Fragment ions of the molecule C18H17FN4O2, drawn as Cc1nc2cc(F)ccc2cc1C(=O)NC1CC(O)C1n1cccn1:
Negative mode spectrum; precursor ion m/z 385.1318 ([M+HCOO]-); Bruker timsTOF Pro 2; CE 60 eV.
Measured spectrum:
DOMINANT (above 30% of base peak)	213.0483	160.0568
INTERMEDIATE (5-30%)	253.0777	199.0690	117.0437	114.0348
CCS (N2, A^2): 253.3
